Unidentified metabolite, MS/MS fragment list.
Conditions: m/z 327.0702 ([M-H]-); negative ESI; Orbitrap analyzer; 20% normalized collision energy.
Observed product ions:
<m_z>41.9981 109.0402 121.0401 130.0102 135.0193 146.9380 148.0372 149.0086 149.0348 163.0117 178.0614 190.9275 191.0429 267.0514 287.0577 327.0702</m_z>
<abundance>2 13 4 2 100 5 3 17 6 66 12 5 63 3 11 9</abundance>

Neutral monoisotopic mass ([M-H]-): 327.0702 + 1.0073 = 328.0775 Da
Against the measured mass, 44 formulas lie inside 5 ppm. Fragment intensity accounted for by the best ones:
C8H12ClF3N8O 0.0 ppm, 58%
C11H8N10O3 -1.9 ppm, 61%
C10H12N6O7 +2.2 ppm, 92%
C13H11F3N4O3 -2.6 ppm, 92%
C14H15F2N2O3P -4.1 ppm, 64%
Fragments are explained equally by C13H11F3N4O3 and C10H12N6O7; identified formula C13H11F3N4O3 (-2.6 ppm, RDBE 9).
Peak-by-peak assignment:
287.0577 C13H8FN4O3-, loss of F2H2
149.0348 C7H5N2O2-, loss of C6H5F3N2O
135.0193 C6H3N2O2-, loss of C7H7F3N2O
121.0401 C6H5N2O-, loss of C7H5F3N2O2
109.0402 C5H5N2O-, loss of C8H5F3N2O2
Proposed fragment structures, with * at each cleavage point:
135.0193 *C(=O)Nc1ncccc1O
109.0402 *Nc1ncccc1O
Our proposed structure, CC(C(=O)Nc1ncccc1O)n1nc(C(F)(F)F)ccc1=O, matches the formula C13H11F3N4O3.
